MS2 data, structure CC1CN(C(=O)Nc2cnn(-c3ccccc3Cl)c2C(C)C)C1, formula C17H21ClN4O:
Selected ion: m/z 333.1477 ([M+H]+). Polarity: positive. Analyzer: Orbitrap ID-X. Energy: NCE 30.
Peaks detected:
291.1004,0.02 [C14H16ClN4O+]|262.0741,1.00 [C13H13ClN3O+]|220.0271,0.07 [C10H7ClN3O+]|
219.0682,0.04 [C12H12ClN2+]|72.0803,0.35 [C4H10N+]
